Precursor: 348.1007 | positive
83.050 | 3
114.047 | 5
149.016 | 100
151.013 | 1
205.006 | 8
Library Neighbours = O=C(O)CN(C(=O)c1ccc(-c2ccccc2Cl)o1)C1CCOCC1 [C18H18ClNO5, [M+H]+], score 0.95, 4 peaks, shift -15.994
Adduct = [M+H]+
Neutral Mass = 347.0924
Candidate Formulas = C18H18ClNO4 (+2.8 ppm), C12H20ClF2NO6 (-3.7 ppm), C19H13N3O4 (+8.1 ppm), C8H13F4N7O4 (-8.9 ppm); 88 CHNOPSFCl formulas within 10 ppm
Formula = C18H18ClNO4
Groups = amide, benzene ring, morpholine, furan, aryl chloride
Smiles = O=C(c1ccc(-c2ccccc2Cl)o1)N1CCOC2(CCOC2)C1
Instrument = Bruker timsTOF Pro 2
Collision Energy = 60 eV
Ccs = 178.8
